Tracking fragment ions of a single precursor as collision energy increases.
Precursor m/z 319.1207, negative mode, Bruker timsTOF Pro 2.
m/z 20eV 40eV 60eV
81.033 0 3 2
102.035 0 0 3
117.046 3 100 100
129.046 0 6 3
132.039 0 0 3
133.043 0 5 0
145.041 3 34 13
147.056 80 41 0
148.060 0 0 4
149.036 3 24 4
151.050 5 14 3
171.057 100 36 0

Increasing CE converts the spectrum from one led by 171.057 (C7H8FN2O2-) to one led by 117.046 (C7H5N2-).
ADDUCT: [M-H]-
FRAGMENTS: 171.057 C7H8FN2O2-, 151.050 C7H7N2O2-, 149.036 C7H5N2O2-, 147.056 C8H7N2O-, 145.041 C8H5N2O-, 117.046 C7H5N2-
FORMULA: C15H17FN4O3
SMILES: NC(=O)C1CC(F)CN1CC(=O)N1CC(=O)Nc2ccccc21
NAME: (2S,4R)-4-fluoro-1-[2-oxo-2-(3-oxo-1,2,3,4-tetrahydroquinoxalin-1-yl)ethyl]pyrrolidine-2-carboxamide
